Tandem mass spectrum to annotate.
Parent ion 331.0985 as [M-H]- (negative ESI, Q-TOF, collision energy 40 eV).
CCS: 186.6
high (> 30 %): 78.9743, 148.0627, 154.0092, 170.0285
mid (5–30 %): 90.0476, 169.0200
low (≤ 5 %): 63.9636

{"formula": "C14H16N6O2S", "smiles": "Cc1nc2ccc(NCCc3ccc(S(N)(=O)=O)cc3)nn2n1"}
